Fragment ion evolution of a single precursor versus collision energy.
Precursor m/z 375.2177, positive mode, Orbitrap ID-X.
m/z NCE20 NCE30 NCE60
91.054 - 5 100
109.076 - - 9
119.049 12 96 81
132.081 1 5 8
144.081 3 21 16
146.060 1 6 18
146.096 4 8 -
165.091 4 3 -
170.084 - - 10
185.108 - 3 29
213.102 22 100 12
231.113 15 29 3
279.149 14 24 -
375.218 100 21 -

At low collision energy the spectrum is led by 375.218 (C23H27N4O+); at high energy, 91.054 (C7H7+) takes over.
Ion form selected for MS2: [M+H]+. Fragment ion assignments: 279.149 C18H19N2O+; 213.102 C13H13N2O+; 185.108 C12H13N2+; 146.060 C9H8NO+; 144.081 C10H10N+; 119.049 C8H7O+; 91.054 C7H7+. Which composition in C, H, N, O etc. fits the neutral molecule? C23H26N4O. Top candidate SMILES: Cc1cc(C)n(Cc2cccc(C(=O)N3CC(N)C(c4ccccc4)C3)c2)n1. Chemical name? (3S,4R)-1-{3-[(3,5-dimethyl-1H-pyrazol-1-yl)methyl]benzoyl}-4-phenylpyrrolidin-3-amine.
